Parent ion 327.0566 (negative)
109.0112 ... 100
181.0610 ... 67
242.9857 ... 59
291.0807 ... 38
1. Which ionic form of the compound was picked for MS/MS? [M+Cl]-
2. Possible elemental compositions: C8H17N6O2PS (+0.2 ppm), C17H12F4 (-1.1 ppm), C14H19ClF2S (+2.7 ppm), C14H16N2O3S (-3.3 ppm), C6H18ClFN6O2S (-4.3 ppm); 24 CHNOPSFCl formulas within 5 ppm
3. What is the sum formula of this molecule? C14H16N2O3S
4. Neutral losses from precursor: ClH (hydrogen chloride) to 291.0807
5. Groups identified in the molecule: amide; imide; thioether; benzene ring
6. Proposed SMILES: O=C1CCC(NC(=O)CCSc2ccccc2)C(=O)N1
7. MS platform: Orbitrap ID-X
8. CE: NCE 20
